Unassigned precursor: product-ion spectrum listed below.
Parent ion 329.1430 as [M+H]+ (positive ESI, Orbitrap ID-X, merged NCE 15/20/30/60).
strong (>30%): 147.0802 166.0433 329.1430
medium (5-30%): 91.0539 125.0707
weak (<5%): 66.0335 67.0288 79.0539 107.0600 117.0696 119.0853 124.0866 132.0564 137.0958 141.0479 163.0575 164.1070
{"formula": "C17H20N4OS", "smiles": "Cc1cc(C)nc(NC(=S)NC(=O)c2ccc(C(C)C)cc2)n1"}
